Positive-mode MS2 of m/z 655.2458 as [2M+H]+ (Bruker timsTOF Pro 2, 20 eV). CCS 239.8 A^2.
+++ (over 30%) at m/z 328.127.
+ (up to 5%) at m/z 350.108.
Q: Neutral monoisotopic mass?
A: 327.1195
Q: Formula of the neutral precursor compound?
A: C15H16F3N3O2
Q: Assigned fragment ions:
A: 328.127 C15H17F3N3O2+
